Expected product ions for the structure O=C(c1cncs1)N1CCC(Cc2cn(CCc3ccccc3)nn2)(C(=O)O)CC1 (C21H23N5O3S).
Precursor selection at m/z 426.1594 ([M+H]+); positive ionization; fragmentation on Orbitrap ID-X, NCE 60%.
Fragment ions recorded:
Large, above 30% of base peak: 105.0695 [C8H9+]
Medium, 5-30%: 79.0539 [C6H7+] / 103.0538 [C8H7+] / 111.9848 [C4H2NOS+]
Small, below 5%: 83.9899 [C3H2NS+] / 91.0539 [C7H7+] / 95.0488 [C6H7O+] / 136.0866 [C7H10N3+]
